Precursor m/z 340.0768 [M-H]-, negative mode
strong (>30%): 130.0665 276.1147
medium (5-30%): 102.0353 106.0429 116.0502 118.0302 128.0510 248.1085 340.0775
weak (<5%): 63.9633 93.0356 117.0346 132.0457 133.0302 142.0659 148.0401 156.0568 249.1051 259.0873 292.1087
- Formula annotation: C17H15N3O3S
- Determine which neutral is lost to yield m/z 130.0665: C8H6N2O3S
- Predicted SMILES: CC(NS(=O)(=O)Cc1noc2ccccc12)c1ccc(C#N)cc1
- Compound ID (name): 1-(1,2-benzoxazol-3-yl)-N-[1-(4-cyanophenyl)ethyl]methanesulfonamide
- MS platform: Bruker timsTOF Pro 2
- Which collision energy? 20/40/60 eV combined
- Collision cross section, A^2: 175.3
